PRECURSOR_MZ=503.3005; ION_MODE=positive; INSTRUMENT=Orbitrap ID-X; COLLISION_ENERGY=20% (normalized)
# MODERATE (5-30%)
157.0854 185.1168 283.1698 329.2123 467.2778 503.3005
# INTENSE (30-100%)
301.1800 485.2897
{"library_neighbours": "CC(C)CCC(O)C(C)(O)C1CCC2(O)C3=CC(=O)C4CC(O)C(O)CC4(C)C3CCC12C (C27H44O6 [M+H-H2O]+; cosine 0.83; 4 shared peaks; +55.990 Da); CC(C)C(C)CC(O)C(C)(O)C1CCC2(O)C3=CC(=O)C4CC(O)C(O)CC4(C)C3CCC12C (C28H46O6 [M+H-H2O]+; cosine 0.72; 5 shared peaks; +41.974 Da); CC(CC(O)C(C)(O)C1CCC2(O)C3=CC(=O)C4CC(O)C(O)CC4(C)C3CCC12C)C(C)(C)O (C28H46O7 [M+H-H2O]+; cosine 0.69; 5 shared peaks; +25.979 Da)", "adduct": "[M+H-H2O]+", "candidate_formulas": "C29H44O8 (+0.3 ppm), C20H38F2N10O4 (-1.5 ppm), C22H42ClFN8O3 (-2.8 ppm); 84 CHNOPSFCl formulas within 5 ppm", "formula": "C29H44O8", "groups": "lactone, ketone, alcohol, steroid-type tetracycle", "name": "Cyasterone", "smiles": "OC(C)(C(O)CC1C(C)OC(=O)C1C)C1CCC2(O)C3=CC(=O)C4CC(O)C(O)CC4(C)C3CCC12C", "reported_from": "Ajuga reptans, Ajuga turkestanica, Cyathula officinalis, Cyathula capitata and 6 more"}
